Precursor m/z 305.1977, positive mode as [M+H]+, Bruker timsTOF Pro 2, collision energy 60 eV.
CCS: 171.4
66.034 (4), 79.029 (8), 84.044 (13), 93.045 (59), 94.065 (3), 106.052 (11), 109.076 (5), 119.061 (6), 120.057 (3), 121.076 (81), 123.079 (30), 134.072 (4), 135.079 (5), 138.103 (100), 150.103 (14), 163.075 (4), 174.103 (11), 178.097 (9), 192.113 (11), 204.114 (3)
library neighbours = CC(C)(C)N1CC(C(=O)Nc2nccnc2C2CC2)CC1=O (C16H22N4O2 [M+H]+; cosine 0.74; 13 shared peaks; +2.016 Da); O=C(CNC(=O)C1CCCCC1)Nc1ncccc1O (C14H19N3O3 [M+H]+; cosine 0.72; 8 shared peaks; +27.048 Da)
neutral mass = 304.1899
candidate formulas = C16H24N4O2 (+1.6 ppm), C11H25ClN8 (+4.4 ppm), C15H28O6 (+6.0 ppm); 12 CHNOPSFCl formulas within 10 ppm
formula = C16H24N4O2
smiles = CC(C)c1nccnc1NC(=O)C1CC(=O)N(C(C)(C)C)C1
